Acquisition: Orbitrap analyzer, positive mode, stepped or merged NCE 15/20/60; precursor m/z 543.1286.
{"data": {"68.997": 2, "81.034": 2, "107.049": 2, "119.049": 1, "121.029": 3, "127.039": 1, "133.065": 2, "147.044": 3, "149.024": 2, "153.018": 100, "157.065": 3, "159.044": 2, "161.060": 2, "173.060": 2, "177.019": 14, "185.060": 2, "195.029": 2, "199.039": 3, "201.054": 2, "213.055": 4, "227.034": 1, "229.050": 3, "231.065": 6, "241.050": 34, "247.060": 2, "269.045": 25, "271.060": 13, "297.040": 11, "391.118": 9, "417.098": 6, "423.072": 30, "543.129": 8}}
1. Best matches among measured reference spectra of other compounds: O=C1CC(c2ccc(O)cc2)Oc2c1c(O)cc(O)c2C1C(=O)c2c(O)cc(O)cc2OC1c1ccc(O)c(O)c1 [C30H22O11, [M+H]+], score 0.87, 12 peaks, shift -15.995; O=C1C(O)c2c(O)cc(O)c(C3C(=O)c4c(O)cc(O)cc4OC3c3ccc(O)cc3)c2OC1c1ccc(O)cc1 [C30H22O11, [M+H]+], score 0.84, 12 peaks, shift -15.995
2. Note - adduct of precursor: [M+H]+
3. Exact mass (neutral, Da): 542.1213
4. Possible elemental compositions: C30H22O10 (0.0 ppm), C18H26Cl2F6N6S (-1.4 ppm), C17H27ClF4N4O7S (-2.2 ppm), C25H24FN4O5PS (+4.5 ppm), C34H22O5S (+4.7 ppm); 347 CHNOPSFCl formulas within 5 ppm
5. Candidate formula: C30H22O10
6. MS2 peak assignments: 423.072 C22H15O9+, 391.118 C23H19O6+, 297.040 C16H9O6+, 271.060 C15H11O5+, 269.045 C15H9O5+, 241.050 C14H9O4+, 177.019 C9H5O4+, 153.018 C7H5O4+
7. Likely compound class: Phenylpropanoids and polyketides > Flavonoids > Biflavonoids and polyflavonoids
8. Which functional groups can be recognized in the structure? ketone; phenol; benzene ring
9. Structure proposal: O=C1CC(c2ccc(O)cc2)Oc2c1c(O)cc(O)c2C1C(=O)c2c(O)cc(O)cc2OC1c1ccc(O)cc1
